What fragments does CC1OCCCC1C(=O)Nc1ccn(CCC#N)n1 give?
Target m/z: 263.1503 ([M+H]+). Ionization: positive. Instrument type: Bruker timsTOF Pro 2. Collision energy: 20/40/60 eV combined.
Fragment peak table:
99.0807=100, 137.0825=72, 127.0757=44, 263.1505=37, 110.0352=32, 84.0558=27, 201.1138=23, 245.1398=21, 81.0701=19, 79.0545=11, 96.0558=10, 82.0400=7
Collision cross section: 161.5
